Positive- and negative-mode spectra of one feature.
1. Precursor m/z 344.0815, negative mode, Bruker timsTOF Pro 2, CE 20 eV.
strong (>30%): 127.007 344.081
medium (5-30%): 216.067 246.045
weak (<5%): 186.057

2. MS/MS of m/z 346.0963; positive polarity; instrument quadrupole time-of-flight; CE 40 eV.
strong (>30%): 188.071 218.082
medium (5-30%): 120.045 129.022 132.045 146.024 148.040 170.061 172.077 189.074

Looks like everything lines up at 345.0888 from 344.0815 as [M-H]-; 345.0890 from 346.0963 as [M+H]+ neutral.
Q: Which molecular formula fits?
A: C17H16ClN3O3
Q: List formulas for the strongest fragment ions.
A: from the [M+H]+ precursor, 218.082 C12H12NO3+, 188.071 C11H10NO2+, 172.077 C11H10NO+, 146.024 C8H4NO2+, 129.022 C5H6ClN2+
Q: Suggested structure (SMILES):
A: c1(NC(=O)C2CCOC2)ccccc1C(=O)Nc1ccc(Cl)cn1
